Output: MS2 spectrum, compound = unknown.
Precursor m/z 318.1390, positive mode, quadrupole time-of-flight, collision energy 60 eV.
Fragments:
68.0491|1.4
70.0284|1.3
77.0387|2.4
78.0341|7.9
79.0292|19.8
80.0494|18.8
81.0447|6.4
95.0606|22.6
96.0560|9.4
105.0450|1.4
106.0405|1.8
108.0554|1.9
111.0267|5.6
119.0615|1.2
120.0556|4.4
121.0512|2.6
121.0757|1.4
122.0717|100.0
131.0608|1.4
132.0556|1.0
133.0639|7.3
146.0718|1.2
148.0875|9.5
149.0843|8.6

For [M+H]+ the neutral molecule weighs 318.1390 - 1.0073 = 317.1317.
Accurate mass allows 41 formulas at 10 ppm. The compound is C15H19N5OS (+2.2 ppm, 9 rings plus double bonds).
Fragment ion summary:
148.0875 C8H10N3+, loss of C7H10N2OS
122.0717 C6H8N3+, loss of C9H12N2OS
95.0606 C5H7N2+, loss of C10H13N3OS
80.0494 C5H6N+, loss of C10H14N4OS
79.0292 C4H3N2+, loss of C11H17N3OS
Structure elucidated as O=C(NCCc1cccs1)N1CCN(c2ncccn2)CC1; its formula is C15H19N5OS.
